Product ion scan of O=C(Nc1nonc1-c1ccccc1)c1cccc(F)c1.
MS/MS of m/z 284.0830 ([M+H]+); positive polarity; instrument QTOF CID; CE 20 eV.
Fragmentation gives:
peaks = [(77.0393,106),(95.0296,59,"C6H4F+"),(120.0452,352),(123.0247,1000,"C7H4FO+"),(133.0531,55),(165.0469,199),(254.0858,308),(284.0837,159,"C15H11FN3O2+")]
